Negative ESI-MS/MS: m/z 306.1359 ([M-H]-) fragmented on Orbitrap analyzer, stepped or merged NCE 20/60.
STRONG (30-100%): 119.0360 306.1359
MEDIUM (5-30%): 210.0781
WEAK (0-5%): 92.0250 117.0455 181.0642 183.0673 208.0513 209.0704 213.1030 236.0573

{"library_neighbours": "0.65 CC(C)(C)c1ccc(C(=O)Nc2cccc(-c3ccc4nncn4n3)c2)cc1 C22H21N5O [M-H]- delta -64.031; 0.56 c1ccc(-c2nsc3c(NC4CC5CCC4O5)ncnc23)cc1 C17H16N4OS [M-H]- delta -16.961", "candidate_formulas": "C17H17N5O (-0.4 ppm), C9H19ClFN9 (-1.4 ppm), C9H21N7O3S (+1.7 ppm), C16H21NO5 (+3.9 ppm), C14H23F2NO2S (+4.6 ppm); 12 CHNOPSFCl formulas within 5 ppm", "formula": "C17H17N5O", "precursor_ion": "C17H16N5O-", "fragments": "210.0781 C11H8N5-, 119.0360 C5H3N4-", "smiles": "C1CCCC1C(=O)Nc1cccc(-c2ccc3nncn3n2)c1"}
